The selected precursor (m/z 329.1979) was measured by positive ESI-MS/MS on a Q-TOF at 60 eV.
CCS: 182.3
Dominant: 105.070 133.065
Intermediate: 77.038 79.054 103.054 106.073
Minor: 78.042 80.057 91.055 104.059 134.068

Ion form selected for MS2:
[M+H]+
Based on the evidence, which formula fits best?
C18H24N4O2
Class-specific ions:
77.038 = phenyl
Which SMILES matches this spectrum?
Cc1ccc(C(=O)NC2CCCCC2n2cc(CO)nn2)c(C)c1
